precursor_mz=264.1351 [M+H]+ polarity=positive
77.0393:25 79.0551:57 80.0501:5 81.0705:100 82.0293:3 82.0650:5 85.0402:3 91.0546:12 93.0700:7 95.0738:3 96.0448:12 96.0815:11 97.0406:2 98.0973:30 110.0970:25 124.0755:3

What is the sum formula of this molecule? C13H17N3O3
Fragment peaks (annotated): 110.0970 C7H12N+; 98.0973 C6H12N+; 81.0705 C6H9+; 79.0551 C6H7+; 77.0393 C6H5+
Deduced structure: Cc1cc(CN2C(=O)NC3(CCCCC3)C2=O)no1
So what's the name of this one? 3-[(5-methyl-1,2-oxazol-3-yl)methyl]-1,3-diazaspiro[4.5]decane-2,4-dione
Which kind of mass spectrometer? Bruker timsTOF Pro 2
Which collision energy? 60 eV
CCS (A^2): 158.9
